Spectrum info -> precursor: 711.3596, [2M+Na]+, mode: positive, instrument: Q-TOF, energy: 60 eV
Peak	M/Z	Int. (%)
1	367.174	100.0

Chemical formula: C18H24N4O3. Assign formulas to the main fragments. 367.174 C18H24N4NaO3+.
